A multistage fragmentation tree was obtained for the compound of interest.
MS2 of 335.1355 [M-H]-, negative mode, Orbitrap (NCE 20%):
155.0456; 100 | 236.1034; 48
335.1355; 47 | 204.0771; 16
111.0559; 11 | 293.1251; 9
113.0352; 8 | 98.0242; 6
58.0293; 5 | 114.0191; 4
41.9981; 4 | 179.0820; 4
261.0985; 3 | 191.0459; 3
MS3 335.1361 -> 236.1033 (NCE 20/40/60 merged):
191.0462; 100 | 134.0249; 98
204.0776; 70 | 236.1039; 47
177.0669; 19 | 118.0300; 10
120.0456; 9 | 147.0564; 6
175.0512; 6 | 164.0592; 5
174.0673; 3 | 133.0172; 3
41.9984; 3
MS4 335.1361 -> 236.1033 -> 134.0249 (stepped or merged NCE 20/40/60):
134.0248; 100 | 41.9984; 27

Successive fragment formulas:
C15H19N4O5- -(C4H5NO2)-> C11H14N3O3-
Anyone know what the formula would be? C15H20N4O5. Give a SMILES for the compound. CNC(=O)c1ccc(OC)c(NC(=O)CNC(=O)CNC(C)=O)c1.
